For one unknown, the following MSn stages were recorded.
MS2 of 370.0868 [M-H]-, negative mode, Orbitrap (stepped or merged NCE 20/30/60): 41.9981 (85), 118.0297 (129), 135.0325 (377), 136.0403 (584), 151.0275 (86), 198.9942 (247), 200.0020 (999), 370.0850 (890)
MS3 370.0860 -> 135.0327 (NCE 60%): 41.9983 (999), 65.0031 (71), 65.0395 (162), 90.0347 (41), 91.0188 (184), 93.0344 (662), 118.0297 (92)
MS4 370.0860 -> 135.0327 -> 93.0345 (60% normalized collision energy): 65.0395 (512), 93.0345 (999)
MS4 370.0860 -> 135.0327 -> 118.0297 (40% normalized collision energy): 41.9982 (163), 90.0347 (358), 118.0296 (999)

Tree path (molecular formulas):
C18H16N3O4S- -(C11H11N2O2S)-> C7H5NO2- -(CNO)-> C6H5O-
C18H16N3O4S- -(C11H11N2O2S)-> C7H5NO2- -(HO)-> C7H4NO-
1. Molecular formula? C18H17N3O4S
2. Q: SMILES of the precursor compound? NC(=O)c1cc(S(=O)(=O)Nc2ccc3cc(C4CC4)[nH]c3c2)ccc1O
3. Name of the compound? CD73-IN-1
